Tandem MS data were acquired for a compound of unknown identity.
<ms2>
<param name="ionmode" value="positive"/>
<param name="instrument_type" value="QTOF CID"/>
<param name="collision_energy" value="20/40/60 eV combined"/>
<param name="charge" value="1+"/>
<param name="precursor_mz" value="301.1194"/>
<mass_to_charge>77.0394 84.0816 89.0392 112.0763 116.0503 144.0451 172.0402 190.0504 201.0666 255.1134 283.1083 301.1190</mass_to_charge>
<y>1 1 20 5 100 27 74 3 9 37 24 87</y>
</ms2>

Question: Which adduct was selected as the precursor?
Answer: [M+H]+
Question: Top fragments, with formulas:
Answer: 255.1134 C15H15N2O2+; 172.0402 C10H6NO2+; 116.0503 C8H6N+
Question: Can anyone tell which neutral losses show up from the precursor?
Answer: CH2O2 (formic acid (or H2O + CO)) to 255.1134
Question: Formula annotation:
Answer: C16H16N2O4
Question: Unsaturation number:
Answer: 10
Question: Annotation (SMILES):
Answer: O=C(O)C1CCN(C(=O)c2coc(-c3ccccc3)n2)CC1
